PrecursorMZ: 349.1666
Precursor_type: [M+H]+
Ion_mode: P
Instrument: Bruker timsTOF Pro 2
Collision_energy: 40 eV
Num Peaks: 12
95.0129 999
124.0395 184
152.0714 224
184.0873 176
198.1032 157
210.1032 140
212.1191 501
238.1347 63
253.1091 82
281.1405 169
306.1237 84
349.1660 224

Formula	C20H20N4O2
Smiles	O=C(c1ccco1)N1CCCN(c2ccc(-c3ccccc3)nn2)CC1
